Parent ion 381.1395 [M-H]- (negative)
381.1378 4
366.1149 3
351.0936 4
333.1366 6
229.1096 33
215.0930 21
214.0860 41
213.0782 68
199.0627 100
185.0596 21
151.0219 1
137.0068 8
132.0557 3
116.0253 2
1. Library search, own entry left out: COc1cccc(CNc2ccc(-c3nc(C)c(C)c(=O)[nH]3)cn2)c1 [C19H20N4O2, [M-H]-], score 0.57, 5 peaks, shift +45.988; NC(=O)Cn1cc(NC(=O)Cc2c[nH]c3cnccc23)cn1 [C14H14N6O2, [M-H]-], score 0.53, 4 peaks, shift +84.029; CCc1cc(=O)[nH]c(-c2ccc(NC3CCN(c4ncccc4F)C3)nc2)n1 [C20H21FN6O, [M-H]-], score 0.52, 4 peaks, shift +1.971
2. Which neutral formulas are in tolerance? C20H22N4O2S (+1.1 ppm), C10H26ClF2N6O3P (+1.9 ppm), C11H22F4N4O6 (-2.0 ppm), C16H30O6S2 (-4.2 ppm), C10H17F3N10O3 (+8.0 ppm); 113 CHNOPSFCl formulas within 10 ppm
3. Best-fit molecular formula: C20H22N4O2S
4. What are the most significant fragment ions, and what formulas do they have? 229.1096 C12H13N4O-; 215.0930 C11H11N4O-; 213.0782 C11H9N4O-; 199.0627 C10H7N4O-; 137.0068 C7H5OS-
5. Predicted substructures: methoxy; thioether; benzene ring; pyridine; pyrimidine
6. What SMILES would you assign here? c1(SC)ccc(CN(C)c2ccc(-c3nc(C)cc(=O)[nH]3)cn2)cc1OC
7. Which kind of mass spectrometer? Bruker timsTOF Pro 2
8. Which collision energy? 40 eV
9. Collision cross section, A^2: 203.8
